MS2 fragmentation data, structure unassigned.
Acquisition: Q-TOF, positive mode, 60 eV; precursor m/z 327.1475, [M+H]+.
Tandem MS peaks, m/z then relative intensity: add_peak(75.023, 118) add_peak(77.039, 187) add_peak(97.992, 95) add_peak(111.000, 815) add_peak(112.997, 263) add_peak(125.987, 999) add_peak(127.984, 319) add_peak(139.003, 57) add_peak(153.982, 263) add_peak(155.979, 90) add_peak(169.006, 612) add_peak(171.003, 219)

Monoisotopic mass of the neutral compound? 326.1397
Precursor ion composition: C16H24ClN2O3+
Note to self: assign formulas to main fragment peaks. 169.006 C8H6ClO2+; 125.987 C6H3ClO+; 111.000 C6H4Cl+
Fragment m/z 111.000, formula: C6H4Cl+
The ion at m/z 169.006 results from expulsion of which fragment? C8H18N2O
What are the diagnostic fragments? 77.039 = phenyl
Elemental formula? C16H23ClN2O3
Note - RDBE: 6
Substructures: amide; alcohol; methoxy; tertiary amine; benzene ring; piperazine; aryl chloride
Putative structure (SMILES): CCC(CO)N1CCN(C(=O)c2cc(Cl)ccc2OC)CC1
